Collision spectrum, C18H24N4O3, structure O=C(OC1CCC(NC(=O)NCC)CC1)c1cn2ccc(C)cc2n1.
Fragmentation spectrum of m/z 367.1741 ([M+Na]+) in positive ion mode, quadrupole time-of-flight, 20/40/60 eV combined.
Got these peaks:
	(155.058, 236)
	(169.134, 94)
	(199.048, 1000)
	(367.172, 323)
Ion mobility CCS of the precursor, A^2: 190.5
